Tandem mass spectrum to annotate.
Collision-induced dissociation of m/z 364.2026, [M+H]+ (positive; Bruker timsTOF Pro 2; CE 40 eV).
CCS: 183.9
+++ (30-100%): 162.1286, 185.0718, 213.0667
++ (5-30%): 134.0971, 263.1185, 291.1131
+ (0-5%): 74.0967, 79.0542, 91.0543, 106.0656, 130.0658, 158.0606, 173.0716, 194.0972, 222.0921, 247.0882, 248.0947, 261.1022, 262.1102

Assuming [M+H]+, subtracting the adduct gives 364.2026 - 1.0073 = 363.1953 Da for the neutral.
Even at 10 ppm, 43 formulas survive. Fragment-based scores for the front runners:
C13H27FN7O2P +1.5 ppm, 79%
C22H25N3O2 +1.8 ppm, 100%
C17H26ClN7 +4.1 ppm, 90%
C15H22FN9O +6.0 ppm, 85%
C15H30FN5S2 +7.3 ppm, 82%
Result: C22H25N3O2 explains the most MS/MS signal at +1.8 ppm, RDBE 12.
Product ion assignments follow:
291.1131 C18H15N2O2+, loss of diethylamine (C4H11N)
263.1185 C17H15N2O+, loss of C5H11NO
213.0667 C12H9N2O2+, loss of C10H17N
185.0718 C11H9N2O+, loss of C11H17NO
162.1286 C11H16N+, loss of C11H10N2O2
134.0971 C9H12N+, loss of C13H14N2O2
74.0967 C4H12N+, loss of C18H14N2O2
For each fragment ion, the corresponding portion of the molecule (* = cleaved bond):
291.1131 *C(C(=O)Nc1cc(-c2ncco2)ccc1C)c1ccccc1
213.0667 *C(*)C(=O)Nc1cc(-c2ncco2)ccc1C
162.1286 *C(c1ccccc1)N(CC)CC
74.0967 *N(CC)CC
Solution: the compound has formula C22H25N3O2 and SMILES CCN(CC)C(C(=O)Nc1cc(-c2ncco2)ccc1C)c1ccccc1.
